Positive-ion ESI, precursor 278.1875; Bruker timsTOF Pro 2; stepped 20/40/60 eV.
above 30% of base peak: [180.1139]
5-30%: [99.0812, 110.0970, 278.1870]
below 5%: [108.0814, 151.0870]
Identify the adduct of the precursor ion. [M+H]+. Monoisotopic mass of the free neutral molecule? 277.1790. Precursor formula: C15H24N3O2+. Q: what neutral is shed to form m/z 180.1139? C6H10O. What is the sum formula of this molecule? C15H23N3O2. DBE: 6. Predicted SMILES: COC1(c2noc(C34CCCN(CC3)C4)n2)CCCC1. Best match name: 5-[3-(1-methoxycyclopentyl)-1,2,4-oxadiazol-5-yl]-1-azabicyclo[3.2.1]octane.
